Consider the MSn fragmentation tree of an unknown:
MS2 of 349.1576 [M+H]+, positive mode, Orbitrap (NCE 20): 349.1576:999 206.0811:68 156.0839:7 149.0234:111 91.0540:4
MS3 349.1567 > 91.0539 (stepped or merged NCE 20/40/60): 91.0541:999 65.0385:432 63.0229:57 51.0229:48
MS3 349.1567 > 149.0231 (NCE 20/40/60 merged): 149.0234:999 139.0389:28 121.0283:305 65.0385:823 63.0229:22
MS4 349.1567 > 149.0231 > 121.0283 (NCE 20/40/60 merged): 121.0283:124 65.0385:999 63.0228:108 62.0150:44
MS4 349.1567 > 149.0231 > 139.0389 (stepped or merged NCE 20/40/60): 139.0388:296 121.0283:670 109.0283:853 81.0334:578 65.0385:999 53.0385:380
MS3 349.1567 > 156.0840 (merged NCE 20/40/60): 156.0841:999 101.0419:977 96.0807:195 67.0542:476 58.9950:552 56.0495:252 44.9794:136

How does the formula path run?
C18H25N2O3S+ -(C11H18N2O3S)-> C7H7+
C18H25N2O3S+ -(C10H20N2S)-> C8H5O3+ -(CO)-> C7H5O2+
C18H25N2O3S+ -(C10H11NO3)-> C8H14NS+
1. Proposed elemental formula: C18H24N2O3S
2. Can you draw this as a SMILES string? O=C(c1ccc2c(c1)OCO2)N1CCCN(C2CCSCC2)CC1
